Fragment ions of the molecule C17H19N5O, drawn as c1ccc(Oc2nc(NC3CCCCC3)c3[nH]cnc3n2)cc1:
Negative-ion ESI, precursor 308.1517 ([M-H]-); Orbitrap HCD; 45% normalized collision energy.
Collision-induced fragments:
mz:
41.998, 108.020, 131.024, 133.015, 182.060, 225.065, 226.073, 308.151
abundance:
9, 6, 22, 10, 100, 11, 5, 23
